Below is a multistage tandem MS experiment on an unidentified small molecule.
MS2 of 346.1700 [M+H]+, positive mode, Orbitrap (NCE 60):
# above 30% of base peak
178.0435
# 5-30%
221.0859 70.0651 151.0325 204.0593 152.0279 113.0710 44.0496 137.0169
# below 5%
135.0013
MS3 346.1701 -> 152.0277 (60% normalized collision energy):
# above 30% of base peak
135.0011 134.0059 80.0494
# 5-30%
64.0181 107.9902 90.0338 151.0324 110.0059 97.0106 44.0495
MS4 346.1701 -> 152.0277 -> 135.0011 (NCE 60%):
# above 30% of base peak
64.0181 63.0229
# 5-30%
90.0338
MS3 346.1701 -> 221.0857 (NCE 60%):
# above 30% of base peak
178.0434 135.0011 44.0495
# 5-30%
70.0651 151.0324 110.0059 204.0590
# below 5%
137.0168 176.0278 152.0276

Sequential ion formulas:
C17H24N5OS+ -(C11H18N2O)-> C6H6N3S+ -(H3N)-> C6H3N2S+
C17H24N5OS+ -(C7H11NO)-> C10H13N4S+
Q: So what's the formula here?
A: C17H23N5OS
Q: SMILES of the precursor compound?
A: O=C(NC1CCCCC1)N1CCN(c2ncnc3sccc23)CC1
